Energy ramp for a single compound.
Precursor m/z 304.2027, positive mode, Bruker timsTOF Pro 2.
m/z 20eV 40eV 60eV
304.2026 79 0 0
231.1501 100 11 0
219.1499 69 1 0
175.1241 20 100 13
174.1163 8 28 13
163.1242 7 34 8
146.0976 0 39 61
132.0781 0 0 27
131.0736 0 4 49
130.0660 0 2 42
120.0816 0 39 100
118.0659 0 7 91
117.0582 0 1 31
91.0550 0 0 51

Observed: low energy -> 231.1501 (C14H19N2O+) base peak; high energy -> 120.0816 (C8H10N+) base peak.
Q: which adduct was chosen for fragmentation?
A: [M+H]+
Q: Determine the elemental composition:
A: C17H25N3O2
Q: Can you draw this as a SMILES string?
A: O=C(CC)NCc1ccccc1N1CCN(C(=O)CC)CC1
